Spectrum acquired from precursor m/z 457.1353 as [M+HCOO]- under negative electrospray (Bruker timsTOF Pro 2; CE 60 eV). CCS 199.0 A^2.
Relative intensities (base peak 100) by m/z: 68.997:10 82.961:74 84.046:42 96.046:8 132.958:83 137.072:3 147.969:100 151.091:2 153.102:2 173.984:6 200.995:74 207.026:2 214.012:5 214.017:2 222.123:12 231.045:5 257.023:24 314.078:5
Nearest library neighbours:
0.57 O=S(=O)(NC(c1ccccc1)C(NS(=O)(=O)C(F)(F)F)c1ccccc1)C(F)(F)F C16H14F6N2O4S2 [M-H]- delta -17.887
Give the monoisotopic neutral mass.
412.1392
Formula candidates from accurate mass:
C10H23F3N6O6S (+4.6 ppm), C15H23F3N4O4S (-5.1 ppm), C19H20F4N4S (+6.3 ppm), C15H25F5O5S (+6.8 ppm); 188 CHNOPSFCl formulas within 10 ppm
Give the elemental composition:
C15H23F3N4O4S
Assign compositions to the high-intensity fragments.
200.995 C4H4F3N2O2S-, 173.984 C3H3F3NO2S-, 147.969 CHF3NO2S-, 137.072 C7H9N2O-, 132.958 CF3O2S-, 96.046 C5H6NO-, 84.046 C4H6NO-
Single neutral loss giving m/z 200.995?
C12H20N2O4
Any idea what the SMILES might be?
O=C(NC1CCN(S(=O)(=O)C(F)(F)F)CC1)N1CCC(N2CCCC2=O)C1
